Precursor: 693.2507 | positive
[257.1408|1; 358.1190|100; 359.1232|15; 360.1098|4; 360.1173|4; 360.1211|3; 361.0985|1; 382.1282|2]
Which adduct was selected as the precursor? [2M+Na]+
Which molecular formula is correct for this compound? C16H21N3O3S
Which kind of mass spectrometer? Bruker timsTOF Pro 2
Energy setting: stepped 20/40/60 eV
CCS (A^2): 271.8
